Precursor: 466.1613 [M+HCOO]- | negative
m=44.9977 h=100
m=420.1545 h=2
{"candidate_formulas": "C18H24ClN7O3 (+0.4 ppm), C16H26ClF2N7S (+0.9 ppm), C14H25F2N9S2 (-2.7 ppm); 75 CHNOPSFCl formulas within 5 ppm", "formula": "C18H24ClN7O3", "fragments": "44.9977 CHO2-", "rdbe": "10", "groups": "ester; tertiary amine; urea; benzene ring; piperazine; aryl chloride", "smiles": "CCOC(=O)CCNC(=O)N1CCN(Cc2nnnn2-c2ccc(Cl)cc2)CC1", "instrument": "Orbitrap ID-X", "collision_energy": "NCE 15"}
